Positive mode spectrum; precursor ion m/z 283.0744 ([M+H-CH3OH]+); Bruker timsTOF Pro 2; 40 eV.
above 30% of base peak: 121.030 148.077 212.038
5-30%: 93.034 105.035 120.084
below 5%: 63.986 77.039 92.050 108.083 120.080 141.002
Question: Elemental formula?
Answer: C13H18N2O5S
Question: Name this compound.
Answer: methyl 3-{[4-(ethylsulfamoyl)phenyl]formamido}propanoate
Question: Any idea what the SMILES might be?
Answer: CCNS(=O)(=O)c1ccc(C(=O)NCCC(=O)OC)cc1
